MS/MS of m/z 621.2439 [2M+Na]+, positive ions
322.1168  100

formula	C16H17N3O3
precursor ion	C32H34N6NaO6+
fragments	322.1168 C16H17N3NaO3+
instrument	Bruker timsTOF Pro 2
collision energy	40 eV
ccs	224.8
